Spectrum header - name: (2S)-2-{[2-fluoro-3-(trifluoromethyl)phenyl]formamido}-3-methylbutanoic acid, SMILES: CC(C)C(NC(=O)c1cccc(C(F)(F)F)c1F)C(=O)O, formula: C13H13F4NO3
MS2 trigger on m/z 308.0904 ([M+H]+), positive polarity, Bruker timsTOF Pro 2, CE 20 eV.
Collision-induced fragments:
191.0120, 28
262.0852, 100
